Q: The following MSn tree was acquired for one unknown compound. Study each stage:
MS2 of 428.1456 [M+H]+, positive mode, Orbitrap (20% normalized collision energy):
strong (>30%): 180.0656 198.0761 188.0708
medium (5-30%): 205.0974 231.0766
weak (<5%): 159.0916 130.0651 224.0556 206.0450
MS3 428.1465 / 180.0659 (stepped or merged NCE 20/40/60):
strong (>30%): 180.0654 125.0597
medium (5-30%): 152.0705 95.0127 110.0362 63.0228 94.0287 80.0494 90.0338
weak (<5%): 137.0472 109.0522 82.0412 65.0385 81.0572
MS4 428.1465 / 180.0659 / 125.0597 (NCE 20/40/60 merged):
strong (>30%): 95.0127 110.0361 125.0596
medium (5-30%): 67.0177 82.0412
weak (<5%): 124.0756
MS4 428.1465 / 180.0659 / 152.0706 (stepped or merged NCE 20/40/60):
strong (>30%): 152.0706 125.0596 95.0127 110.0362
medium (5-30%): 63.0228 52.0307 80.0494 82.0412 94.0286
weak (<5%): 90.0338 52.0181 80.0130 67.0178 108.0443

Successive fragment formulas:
C21H22N3O7+, minus C12H12N2O4 gives C9H10NO3+, minus C2HNO gives C7H9O2+
C21H22N3O7+, minus C12H12N2O4 gives C9H10NO3+, minus CO gives C8H10NO2+
formula	C21H21N3O7
smiles	COc1cc(NC(=O)NC(Cc2c[nH]c3ccccc23)C(=O)O)c(C(=O)O)cc1OC
